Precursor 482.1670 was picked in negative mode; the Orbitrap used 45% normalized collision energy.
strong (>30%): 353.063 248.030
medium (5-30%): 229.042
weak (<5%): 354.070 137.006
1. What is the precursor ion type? [M-H]-
2. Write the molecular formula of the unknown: C26H30ClN3O2S
3. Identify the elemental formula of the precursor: C26H29ClN3O2S-
4. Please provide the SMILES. c1(C(c2ccc(Cl)cc2)N2CCN(CCO)CC2)cc(CC)sc1NC(=O)c1ccccc1
